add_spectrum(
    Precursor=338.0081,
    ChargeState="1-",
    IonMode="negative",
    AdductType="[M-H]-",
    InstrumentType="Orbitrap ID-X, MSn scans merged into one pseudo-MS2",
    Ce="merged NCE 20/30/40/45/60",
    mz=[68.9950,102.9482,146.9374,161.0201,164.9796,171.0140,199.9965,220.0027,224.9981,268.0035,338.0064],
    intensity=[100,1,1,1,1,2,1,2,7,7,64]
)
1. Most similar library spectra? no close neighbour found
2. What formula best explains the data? C13H7F6NOS
3. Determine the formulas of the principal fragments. 224.9981 C11H4F3S-
4. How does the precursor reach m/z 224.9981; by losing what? C2H2F3NO
5. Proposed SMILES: FC(F)(F)c1ccccc1-c1ccc(NC(=O)C(F)(F)F)s1
